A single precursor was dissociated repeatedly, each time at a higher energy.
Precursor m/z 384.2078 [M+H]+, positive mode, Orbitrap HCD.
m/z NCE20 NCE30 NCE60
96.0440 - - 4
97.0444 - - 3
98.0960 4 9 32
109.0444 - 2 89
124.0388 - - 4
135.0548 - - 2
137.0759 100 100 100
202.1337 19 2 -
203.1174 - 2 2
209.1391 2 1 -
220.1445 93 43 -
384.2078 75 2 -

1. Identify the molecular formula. C22H26FN3O2
2. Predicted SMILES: CC(C)(C(=O)N1CCC(CNC(=O)c2ccccn2)CC1)c1ccc(F)cc1
